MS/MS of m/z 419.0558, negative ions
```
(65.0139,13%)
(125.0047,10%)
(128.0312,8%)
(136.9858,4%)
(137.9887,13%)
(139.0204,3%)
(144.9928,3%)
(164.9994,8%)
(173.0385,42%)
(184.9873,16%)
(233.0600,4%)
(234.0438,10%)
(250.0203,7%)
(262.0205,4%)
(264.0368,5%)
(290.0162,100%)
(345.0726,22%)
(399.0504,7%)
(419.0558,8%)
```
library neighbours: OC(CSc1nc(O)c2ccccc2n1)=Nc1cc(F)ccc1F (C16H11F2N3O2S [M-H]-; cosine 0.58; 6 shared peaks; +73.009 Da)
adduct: [M-H]-
formula: C19H15ClF2N4OS
smiles: O=C(CSc1cc(NCc2ccc(Cl)cc2)ncn1)Nc1cc(F)ccc1F
instrument: Orbitrap ID-X
collision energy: stepped or merged NCE 20/30/60
